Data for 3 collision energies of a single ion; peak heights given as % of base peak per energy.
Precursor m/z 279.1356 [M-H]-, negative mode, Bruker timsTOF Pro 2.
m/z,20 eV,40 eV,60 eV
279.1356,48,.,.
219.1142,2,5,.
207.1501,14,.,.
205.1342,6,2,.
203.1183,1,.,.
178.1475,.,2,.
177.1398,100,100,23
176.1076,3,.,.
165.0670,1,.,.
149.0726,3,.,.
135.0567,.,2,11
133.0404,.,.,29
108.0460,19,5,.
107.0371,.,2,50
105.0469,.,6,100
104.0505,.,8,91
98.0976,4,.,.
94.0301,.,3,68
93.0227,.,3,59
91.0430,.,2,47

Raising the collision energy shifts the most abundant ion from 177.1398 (C11H17N2-) to 105.0469 (C6H5N2-).
Q: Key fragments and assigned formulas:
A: 207.1501 C12H19N2O-, 177.1398 C11H17N2-, 135.0567 C7H7N2O-, 133.0404 C7H5N2O-, 108.0460 C6H6NO-, 105.0469 C6H5N2-, 94.0301 C5H4NO-, 93.0227 C5H3NO-
Q: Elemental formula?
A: C14H20N2O4
Q: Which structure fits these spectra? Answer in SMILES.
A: COc1ccnc(C(=O)N(C)C(CC(C)C)C(=O)O)c1
Q: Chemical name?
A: (2S)-2-[1-(4-methoxypyridin-2-yl)-N-methylformamido]-4-methylpentanoic acid
